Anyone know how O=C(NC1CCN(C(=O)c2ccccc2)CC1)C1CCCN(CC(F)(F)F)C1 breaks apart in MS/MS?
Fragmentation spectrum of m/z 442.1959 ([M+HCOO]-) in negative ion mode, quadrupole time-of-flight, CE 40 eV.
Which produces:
120.045 ... 4, 149.071 ... 12, 169.078 ... 9, 203.119 ... 3, 336.174 ... 4, 356.177 ... 5, 376.184 ... 100, 396.192 ... 6
